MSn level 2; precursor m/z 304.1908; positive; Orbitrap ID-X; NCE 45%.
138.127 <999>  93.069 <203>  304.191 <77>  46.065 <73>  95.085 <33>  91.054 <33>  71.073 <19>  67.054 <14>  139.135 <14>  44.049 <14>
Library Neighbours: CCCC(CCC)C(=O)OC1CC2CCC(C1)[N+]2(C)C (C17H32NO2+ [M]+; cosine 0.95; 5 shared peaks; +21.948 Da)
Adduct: [M]+
Formula: C18H26NO3+
Fragments: 138.127 C9H16N+; 95.085 C7H11+; 93.069 C7H9+; 91.054 C7H7+; 46.065 C2H8N+
Smiles: C[N+]1(C)C2CCC1CC(OC(=O)C(CO)c1ccccc1)C2
Name: Methylatropine
